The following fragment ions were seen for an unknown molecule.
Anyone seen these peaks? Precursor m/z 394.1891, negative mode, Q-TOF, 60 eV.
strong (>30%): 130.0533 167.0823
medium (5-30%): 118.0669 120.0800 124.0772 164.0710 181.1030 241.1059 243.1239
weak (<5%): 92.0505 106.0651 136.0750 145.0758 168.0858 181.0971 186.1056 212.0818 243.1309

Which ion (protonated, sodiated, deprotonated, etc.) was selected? [M-H]-. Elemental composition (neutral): C21H25N5O3. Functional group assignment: amide; imide; urea; benzene ring; pyrazole. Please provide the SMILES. Cc1nn(-c2ccccc2)c(C)c1NC(=O)CN1C(=O)NC2(CCCCC2)C1=O.
